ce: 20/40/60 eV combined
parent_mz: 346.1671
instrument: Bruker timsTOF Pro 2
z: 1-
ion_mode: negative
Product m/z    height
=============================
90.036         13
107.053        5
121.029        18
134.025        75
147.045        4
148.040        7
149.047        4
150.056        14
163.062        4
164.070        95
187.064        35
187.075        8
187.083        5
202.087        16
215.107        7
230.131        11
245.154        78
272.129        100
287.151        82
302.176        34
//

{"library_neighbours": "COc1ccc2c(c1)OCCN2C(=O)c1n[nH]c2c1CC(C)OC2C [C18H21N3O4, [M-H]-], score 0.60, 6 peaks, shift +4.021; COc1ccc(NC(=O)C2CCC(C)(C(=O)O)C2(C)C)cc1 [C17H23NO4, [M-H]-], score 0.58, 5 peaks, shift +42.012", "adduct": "[M-H]-", "candidate_formulas": "C16H26FNO6 (-0.1 ppm), C20H29NS2 (+0.7 ppm), C19H25NO5 (+3.2 ppm), C18H26N3O2P (-5.4 ppm), C14H25F4NO4 (+6.9 ppm); 36 CHNOPSFCl formulas within 10 ppm", "formula": "C19H25NO5", "fragments": "302.176 C18H24NO3-, 287.151 C17H21NO3-, 272.129 C16H18NO3-, 164.070 C9H10NO2-, 134.025 C7H4NO2-", "neutral_losses": "CO2 (carbon dioxide) to 302.176", "rdbe": "8", "smiles": "C12(CCC1)CC(C(=O)O)(C(=O)N(C)Cc1ccc(OC)cc1OC)C2", "name": "2-{[(2,4-dimethoxyphenyl)methyl](methyl)carbamoyl}spiro[3.3]heptane-2-carboxylic acid"}
